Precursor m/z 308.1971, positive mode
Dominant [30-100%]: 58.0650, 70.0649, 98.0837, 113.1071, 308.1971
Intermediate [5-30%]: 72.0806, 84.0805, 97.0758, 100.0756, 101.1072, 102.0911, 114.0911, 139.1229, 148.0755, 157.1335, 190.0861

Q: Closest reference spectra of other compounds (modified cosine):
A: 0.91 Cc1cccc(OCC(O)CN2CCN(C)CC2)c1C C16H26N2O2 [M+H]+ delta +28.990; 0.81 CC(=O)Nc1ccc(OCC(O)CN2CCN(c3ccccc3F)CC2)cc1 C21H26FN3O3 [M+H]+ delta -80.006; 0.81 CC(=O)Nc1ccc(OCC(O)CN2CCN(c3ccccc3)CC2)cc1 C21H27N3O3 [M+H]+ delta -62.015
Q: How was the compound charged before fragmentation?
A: [M+H]+
Q: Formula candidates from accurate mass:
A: C16H25N3O3 (+0.8 ppm), C13H26FN3O4 (-3.0 ppm), C11H26ClN7O (+3.5 ppm), C10H26N7O2P (+4.1 ppm), C14H30NO4P (-4.6 ppm); 7 CHNOPSFCl formulas within 5 ppm
Q: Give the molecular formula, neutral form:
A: C16H25N3O3
Q: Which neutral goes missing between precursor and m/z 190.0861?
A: C5H14N2O
Q: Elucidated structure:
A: CC(=O)Nc1ccc(OCC(O)CN2CCN(C)CC2)cc1
Q: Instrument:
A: Orbitrap ID-X
Q: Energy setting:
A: 45% (normalized)
